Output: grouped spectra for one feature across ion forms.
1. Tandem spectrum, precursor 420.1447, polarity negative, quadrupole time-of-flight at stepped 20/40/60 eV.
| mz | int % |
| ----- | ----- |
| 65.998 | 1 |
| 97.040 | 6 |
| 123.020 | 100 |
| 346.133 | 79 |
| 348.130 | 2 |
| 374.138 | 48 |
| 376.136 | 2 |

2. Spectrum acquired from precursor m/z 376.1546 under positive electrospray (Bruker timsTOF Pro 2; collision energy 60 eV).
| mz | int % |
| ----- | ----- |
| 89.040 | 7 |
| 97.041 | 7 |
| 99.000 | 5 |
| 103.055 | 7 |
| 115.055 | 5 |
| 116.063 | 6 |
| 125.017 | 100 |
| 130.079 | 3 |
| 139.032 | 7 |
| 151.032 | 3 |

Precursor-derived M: 375.1465 from 420.1447 as [M+HCOO]-; 375.1473 from 376.1546 as [M+H]+.
Q: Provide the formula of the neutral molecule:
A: C18H22ClN5O2
Q: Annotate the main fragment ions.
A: from the [M+HCOO]- precursor, 374.138 C18H21ClN5O2-, 123.020 C5H3N2O2-
Q: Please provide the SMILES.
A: C(NC(=O)c1cn(CC(N)=O)nn1)C1(c2cccc(Cl)c2)CCCCC1
